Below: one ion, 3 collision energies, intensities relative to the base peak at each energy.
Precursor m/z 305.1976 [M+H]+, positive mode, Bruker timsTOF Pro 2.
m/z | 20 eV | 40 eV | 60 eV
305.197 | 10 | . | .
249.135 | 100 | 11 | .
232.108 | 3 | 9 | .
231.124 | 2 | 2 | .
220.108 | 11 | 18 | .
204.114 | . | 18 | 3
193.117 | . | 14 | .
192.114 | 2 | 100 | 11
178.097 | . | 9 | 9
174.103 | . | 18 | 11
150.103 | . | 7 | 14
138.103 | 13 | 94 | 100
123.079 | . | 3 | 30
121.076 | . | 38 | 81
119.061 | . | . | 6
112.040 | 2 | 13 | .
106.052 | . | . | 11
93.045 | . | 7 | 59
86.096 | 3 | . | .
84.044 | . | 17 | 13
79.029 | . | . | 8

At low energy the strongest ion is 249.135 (C12H17N4O2+), but at high energy 138.103 (C7H12N3+) outgrows it.
Fragment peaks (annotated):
249.135 C12H17N4O2+; 220.108 C11H14N3O2+; 204.114 C11H14N3O+; 192.114 C10H14N3O+; 174.103 C10H12N3+; 150.103 C8H12N3+; 138.103 C7H12N3+; 123.079 C8H11O+
Molecular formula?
C16H24N4O2
Give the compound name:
1-tert-butyl-5-oxo-N-[3-(propan-2-yl)pyrazin-2-yl]pyrrolidine-3-carboxamide
Proposed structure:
CC(C)c1nccnc1NC(=O)C1CC(=O)N(C(C)(C)C)C1
